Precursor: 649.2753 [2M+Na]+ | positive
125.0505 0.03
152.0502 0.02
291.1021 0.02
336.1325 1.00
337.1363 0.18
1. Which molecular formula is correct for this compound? C17H19N3O3
2. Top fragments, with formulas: 336.1325 C17H19N3NaO3+
3. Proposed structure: COCC1(C(N)=O)CCCN1C(=O)c1nccc2ccccc12
4. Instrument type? Bruker timsTOF Pro 2
5. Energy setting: 60 eV
6. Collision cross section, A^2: 250.3
